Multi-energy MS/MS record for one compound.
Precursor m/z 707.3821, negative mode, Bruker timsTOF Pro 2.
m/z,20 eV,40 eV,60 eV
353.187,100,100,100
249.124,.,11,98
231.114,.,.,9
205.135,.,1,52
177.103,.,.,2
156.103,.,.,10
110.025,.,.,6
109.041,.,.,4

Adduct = [2M-H]-
Formula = C21H26N2O3
Smiles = O=C(O)CCC1CCCN(C(=O)c2cccn2CCc2ccccc2)C1
